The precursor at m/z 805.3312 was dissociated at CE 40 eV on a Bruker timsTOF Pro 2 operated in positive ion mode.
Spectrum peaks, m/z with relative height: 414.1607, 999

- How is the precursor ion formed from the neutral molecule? [2M+Na]+
- What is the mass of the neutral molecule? 391.1707
- Which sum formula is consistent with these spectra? C20H23F2N3O3
